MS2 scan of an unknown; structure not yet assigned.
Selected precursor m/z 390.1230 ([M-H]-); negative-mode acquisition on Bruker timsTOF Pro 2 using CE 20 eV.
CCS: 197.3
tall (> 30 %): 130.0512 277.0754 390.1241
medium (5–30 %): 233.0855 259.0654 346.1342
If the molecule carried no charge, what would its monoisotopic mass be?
391.1299
Ion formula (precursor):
C19H21ClN3O4-
Fragment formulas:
346.1342 C18H21ClN3O2-; 259.0654 C14H12ClN2O-; 233.0855 C13H14ClN2-; 130.0512 C5H8NO3-
Which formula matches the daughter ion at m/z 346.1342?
C18H21ClN3O2-
Detected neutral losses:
CO2 (carbon dioxide) to 346.1342
Chemical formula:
C19H22ClN3O4
Calc. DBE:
10
Moieties:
carboxylic acid; amide; benzene ring; morpholine; pyrazole; aryl chloride
What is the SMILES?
Cc1ccc(-n2nc(C)c(CC(=O)N3CCOCC3C(=O)O)c2C)cc1Cl
